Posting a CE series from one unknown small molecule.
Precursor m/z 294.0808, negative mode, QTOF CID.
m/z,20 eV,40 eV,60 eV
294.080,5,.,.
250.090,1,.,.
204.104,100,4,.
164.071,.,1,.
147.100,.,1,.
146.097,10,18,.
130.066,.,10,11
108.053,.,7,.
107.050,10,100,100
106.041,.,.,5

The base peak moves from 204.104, C12H14NO2-, at the lowest energy to 107.050, C7H7O-, at the highest.
- The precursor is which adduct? [M-H]-
- Which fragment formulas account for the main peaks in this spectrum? 204.104 C12H14NO2-, 146.097 C10H12N-, 130.066 C9H8N-, 107.050 C7H7O-
- Which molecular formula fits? C14H17NO4S
- Proposed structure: Cc1ccccc1OCC(=O)NC1(C(=O)O)CCSC1
- Library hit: 3-[2-(2-methylphenoxy)acetamido]thiolane-3-carboxylic acid
